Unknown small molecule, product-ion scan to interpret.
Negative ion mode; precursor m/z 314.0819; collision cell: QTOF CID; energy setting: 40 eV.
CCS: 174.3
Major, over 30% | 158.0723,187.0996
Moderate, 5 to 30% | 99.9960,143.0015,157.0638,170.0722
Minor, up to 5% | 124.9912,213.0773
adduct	[M-H]-
formula	C15H14ClN5O
smiles	O=C(NCCc1nc(-c2ccccc2)n[nH]1)c1cc(Cl)c[nH]1
name	4-chloro-N-[2-(3-phenyl-1H-1,2,4-triazol-5-yl)ethyl]-1H-pyrrole-2-carboxamide
